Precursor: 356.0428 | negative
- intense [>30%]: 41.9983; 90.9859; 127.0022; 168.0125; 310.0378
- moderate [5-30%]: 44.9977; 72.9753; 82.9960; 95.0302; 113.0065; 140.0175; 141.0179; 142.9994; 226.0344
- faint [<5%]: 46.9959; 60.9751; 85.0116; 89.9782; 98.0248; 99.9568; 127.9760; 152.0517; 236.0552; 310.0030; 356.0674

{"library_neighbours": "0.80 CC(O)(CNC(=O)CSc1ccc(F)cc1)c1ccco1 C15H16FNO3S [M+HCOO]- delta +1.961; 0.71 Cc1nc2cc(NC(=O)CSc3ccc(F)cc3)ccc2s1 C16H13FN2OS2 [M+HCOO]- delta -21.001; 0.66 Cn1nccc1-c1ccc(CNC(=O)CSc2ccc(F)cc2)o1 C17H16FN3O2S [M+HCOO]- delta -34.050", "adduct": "[M+HCOO]-", "candidate_formulas": "C14H14FNO2S2 (-1.3 ppm), C9H9N7O4S (+3.0 ppm), C12H6ClN9 (+3.6 ppm), C11H15F2NO3S2 (-5.0 ppm); 32 CHNOPSFCl formulas within 5 ppm", "formula": "C14H14FNO2S2", "fragments": "310.0378 C14H13FNO2S2-; 168.0125 C7H6NO2S-; 127.0022 C6H4FS-; 95.0302 C6H4F-; 41.9983 CNO-", "smiles": "O=C(CSc1ccc(F)cc1)NCC(O)c1ccsc1", "instrument": "Orbitrap ID-X, MSn scans merged into one pseudo-MS2", "collision_energy": "NCE 15/20/40/60 merged"}
